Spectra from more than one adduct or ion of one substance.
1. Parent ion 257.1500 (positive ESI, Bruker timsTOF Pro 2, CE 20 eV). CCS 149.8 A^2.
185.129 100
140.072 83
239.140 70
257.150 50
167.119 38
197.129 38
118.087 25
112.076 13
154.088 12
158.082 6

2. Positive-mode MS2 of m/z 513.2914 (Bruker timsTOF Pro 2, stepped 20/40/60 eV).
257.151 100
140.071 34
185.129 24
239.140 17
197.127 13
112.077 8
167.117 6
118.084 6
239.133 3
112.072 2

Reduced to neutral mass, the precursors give 256.1427 from 257.1500 as [M+H]+; 256.1421 from 513.2914 as [2M+H]+.
- Formula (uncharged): C12H20N2O4
- Which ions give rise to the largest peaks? from the [M+H]+ precursor, 239.140 C12H19N2O3+; 197.129 C10H17N2O2+; 185.129 C9H17N2O2+; 167.119 C9H15N2O+; 140.072 C7H10NO2+
- What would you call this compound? 3-[N-ethyl-1-(1-methyl-2-oxopiperidin-4-yl)formamido]propanoic acid
- Structure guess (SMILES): CCN(CCC(=O)O)C(=O)C1CCN(C)C(=O)C1
